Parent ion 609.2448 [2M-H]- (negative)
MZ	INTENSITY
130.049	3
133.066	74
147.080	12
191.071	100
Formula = C16H19NO5
Smiles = O=C(O)C1COCCN1C(=O)COc1ccc2c(c1)CCC2
Instrument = Bruker timsTOF Pro 2
Collision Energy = 60 eV
Ccs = 236.4
